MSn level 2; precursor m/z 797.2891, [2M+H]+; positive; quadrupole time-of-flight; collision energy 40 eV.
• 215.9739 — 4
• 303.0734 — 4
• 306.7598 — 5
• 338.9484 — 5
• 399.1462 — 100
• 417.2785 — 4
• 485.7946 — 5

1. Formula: C20H22N4O3S
2. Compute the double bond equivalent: 12
